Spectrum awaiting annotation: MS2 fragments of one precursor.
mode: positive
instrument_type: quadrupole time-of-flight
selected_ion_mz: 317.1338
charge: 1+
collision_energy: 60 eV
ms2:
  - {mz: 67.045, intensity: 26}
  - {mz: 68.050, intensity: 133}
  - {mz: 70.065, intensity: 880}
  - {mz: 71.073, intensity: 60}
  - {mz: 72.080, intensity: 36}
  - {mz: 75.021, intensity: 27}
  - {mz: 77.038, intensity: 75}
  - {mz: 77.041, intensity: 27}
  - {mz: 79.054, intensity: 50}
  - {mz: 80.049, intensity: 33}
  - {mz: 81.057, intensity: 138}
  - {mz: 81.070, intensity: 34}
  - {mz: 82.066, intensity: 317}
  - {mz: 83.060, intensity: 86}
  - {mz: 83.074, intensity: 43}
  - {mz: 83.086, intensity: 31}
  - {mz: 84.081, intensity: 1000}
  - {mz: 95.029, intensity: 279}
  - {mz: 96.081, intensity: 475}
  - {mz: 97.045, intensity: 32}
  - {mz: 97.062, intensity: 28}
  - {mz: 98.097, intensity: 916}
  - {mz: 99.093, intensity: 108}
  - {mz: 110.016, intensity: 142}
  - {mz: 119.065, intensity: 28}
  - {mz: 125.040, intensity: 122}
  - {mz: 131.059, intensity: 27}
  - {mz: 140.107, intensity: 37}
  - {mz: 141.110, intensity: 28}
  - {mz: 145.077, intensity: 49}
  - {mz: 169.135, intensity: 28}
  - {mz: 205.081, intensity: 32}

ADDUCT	[M+H]+
FORMULA	C14H21FN2O3S
SMILES	C1C(N(C)S(=O)(=O)c2ccc(F)c(OC)c2)CCCN1C
